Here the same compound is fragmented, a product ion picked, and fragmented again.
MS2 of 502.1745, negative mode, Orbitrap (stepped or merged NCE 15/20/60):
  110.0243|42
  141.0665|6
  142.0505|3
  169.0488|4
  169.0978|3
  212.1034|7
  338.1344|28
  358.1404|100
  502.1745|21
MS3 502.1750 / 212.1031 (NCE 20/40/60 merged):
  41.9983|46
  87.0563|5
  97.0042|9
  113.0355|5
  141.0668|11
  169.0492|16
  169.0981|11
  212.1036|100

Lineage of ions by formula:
C22H30ClFN3O7-, minus C13H16ClFO4 gives C9H14N3O3-
adduct	[M+Cl]-
formula	C22H30FN3O7
class	Organic acids and derivatives > Peptidomimetics > Hybrid peptides
smiles	C(=O)(NC(CC(=O)OC)C(=O)CF)C(C)NC(=O)C(NC(=O)OCc1ccccc1)C(C)C
